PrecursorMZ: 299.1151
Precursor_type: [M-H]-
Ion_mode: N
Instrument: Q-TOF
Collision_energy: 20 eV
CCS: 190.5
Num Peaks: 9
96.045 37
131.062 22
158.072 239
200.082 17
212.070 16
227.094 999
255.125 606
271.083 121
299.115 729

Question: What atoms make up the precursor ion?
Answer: C15H15N4O3-
Question: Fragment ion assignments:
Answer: 271.083 C13H11N4O3-, 255.125 C14H15N4O-, 227.094 C12H11N4O-, 158.072 C9H8N3-, 96.045 C5H6NO-
Question: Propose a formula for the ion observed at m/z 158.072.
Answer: C9H8N3-
Question: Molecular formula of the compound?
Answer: C15H16N4O3
Question: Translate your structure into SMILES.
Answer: Cc1cc(C(=O)NC2(C(=O)O)CCC2)ccc1-n1cncn1
